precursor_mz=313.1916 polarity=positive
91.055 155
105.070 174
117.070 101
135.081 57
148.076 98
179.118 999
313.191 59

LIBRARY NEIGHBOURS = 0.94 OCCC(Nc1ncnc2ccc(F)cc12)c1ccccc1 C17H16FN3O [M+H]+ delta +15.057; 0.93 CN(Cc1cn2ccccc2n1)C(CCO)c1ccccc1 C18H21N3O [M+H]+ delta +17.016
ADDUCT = [M+H]+
CANDIDATE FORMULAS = C12H24N8S (-0.4 ppm), C19H24N2O2 (+1.7 ppm), C17H29O3P (-3.5 ppm), C13H26F2N2O4 (-5.6 ppm), C14H24F4N2O (+5.9 ppm); 26 CHNOPSFCl formulas within 10 ppm
FORMULA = C19H24N2O2
PRECURSOR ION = C19H25N2O2+
GROUPS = amide; alcohol; tertiary amine; benzene ring
SMILES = CNC(=O)c1ccc(CN(C)C(CCO)c2ccccc2)cc1
NAME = 4-{[(3-hydroxy-1-phenylpropyl)(methyl)amino]methyl}-N-methylbenzamide
INSTRUMENT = Bruker timsTOF Pro 2
COLLISION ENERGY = 20 eV
CCS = 181.2
